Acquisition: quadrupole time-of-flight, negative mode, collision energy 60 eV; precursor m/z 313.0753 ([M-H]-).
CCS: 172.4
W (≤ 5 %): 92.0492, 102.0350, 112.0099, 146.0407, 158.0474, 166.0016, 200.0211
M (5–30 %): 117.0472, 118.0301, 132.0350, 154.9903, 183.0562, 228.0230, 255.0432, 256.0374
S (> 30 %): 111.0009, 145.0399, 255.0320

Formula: C17H15ClN2O2. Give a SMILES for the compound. c1cc(C(=O)Nc2ccccc2C(=O)NC2CC2)ccc1Cl. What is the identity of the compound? 4-chloro-N-[2-(cyclopropylcarbamoyl)phenyl]benzamide.
